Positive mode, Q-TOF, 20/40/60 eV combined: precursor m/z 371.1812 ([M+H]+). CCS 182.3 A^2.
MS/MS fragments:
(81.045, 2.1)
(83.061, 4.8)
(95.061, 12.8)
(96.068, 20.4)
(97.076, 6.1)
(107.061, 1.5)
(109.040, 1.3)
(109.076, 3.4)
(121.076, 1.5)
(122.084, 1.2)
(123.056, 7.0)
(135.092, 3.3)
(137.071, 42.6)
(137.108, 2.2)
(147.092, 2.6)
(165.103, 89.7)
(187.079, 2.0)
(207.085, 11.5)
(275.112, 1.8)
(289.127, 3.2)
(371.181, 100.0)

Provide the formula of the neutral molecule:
C16H21F3N6O
Best-matching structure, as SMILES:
CN(C)c1cc(C(F)(F)F)nc(NC2CCCOC2c2nccn2C)n1
